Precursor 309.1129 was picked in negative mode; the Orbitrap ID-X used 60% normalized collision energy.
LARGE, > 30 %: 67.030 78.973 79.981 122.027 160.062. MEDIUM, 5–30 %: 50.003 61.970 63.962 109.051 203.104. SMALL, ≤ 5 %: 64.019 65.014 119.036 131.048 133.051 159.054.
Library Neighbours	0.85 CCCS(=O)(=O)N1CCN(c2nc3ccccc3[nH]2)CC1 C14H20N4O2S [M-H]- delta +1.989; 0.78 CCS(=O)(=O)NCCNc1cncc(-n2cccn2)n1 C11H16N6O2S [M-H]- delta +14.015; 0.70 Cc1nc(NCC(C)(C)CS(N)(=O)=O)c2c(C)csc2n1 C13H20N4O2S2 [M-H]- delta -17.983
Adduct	[M-H]-
Neutral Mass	310.1212
Formula	C12H18N6O2S
Fragments	160.062 C7H6N5-, 122.027 C3H8NO2S-, 79.981 H2NO2S-
Smiles	CCCS(=O)(=O)NCCNc1ccc(-n2cccn2)nn1
